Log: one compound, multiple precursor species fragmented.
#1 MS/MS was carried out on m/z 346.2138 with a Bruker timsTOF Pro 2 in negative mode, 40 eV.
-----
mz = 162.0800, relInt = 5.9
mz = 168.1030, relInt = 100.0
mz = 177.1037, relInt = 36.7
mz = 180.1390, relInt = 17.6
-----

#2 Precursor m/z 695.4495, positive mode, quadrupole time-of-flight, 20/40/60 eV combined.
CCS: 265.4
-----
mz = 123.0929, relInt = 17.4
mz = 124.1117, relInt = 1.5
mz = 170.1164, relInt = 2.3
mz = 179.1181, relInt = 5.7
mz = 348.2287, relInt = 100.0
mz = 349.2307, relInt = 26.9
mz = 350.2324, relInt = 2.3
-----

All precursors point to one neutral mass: 347.2211 from 346.2138 as [M-H]-; 347.2211 from 695.4495 as [2M+H]+.
FORMULA	C19H29N3O3
FRAGMENTS	from the [2M+H]+ precursor, 348.2287 C19H30N3O3+, 179.1181 C10H15N2O+, 123.0929 C7H11N2+
SMILES	Cc1nn(C)c(C)c1CC(C)C(=O)N1C(C(=O)O)CC2CCCCC21
